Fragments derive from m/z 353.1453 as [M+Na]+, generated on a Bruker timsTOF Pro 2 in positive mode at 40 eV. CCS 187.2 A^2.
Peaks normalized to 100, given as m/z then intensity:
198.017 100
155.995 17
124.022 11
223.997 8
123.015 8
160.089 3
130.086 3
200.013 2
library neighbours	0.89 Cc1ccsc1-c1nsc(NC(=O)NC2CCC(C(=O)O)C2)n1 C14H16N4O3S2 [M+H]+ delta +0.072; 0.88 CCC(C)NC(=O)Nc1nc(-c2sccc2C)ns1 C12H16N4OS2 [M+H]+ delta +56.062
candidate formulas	C16H21F3N2O2 (+1.7 ppm), C9H24FN6O4P (-6.0 ppm), C11H22N8O2S (-7.8 ppm), C15H27N2O2PS (+9.1 ppm), C11H19F5N6 (-9.3 ppm); 45 CHNOPSFCl formulas within 10 ppm
formula	C16H21F3N2O2
groups	alcohol, urea, benzene ring, trifluoromethyl
smiles	Cc1cc(C(F)(F)F)ccc1CNC(=O)NC1CCC(O)CC1
